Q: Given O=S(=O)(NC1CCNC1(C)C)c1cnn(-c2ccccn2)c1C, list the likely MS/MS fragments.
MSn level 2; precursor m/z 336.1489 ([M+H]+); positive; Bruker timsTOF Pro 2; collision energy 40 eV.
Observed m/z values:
78.034:13;81.070:4;82.066:8;83.073:11;85.089:7;96.081:8;98.097:52;103.055:3;105.045:44;130.066:11;144.056:3;158.072:15;160.087:23;174.067:4;222.034:100;239.060:83
